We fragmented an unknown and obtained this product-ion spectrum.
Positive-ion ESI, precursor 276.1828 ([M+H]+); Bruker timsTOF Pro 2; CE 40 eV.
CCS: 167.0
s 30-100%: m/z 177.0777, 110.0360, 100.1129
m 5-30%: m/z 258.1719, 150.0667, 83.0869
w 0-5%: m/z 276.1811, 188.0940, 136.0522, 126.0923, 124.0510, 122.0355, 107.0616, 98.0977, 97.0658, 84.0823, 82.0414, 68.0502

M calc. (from [M+H]+): 276.1828 - 1.0073 = 275.1755 Da
Mass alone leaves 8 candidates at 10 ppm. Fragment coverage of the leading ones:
C11H22FN5O2 -0.8 ppm, 44%
C14H21N5O +3.3 ppm, 100%
C14H29NS2 +5.0 ppm, 74%
C9H21F4N5 +8.0 ppm, 82%
C13H25NO5 +8.2 ppm, 80%
In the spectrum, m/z 258.1719 is attributed to C14H20N5+ from C14H21N5O, which C9H21F4N5 cannot reproduce.
Most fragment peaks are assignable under C14H21N5O, so it is kept (+3.3 ppm, RDBE 7).
Major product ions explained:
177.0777 C8H9N4O+, loss of C6H13N
150.0667 C7H8N3O+, loss of C7H14N2
110.0360 C4H4N3O+, loss of C10H18N2
100.1129 C6H14N+, loss of C8H8N4O
83.0869 C6H11+, loss of C8H11N5O
This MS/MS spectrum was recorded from CC1(C)CCN(C(=O)Nc2ccn(CCCC#N)n2)C1, which has the formula C14H21N5O.
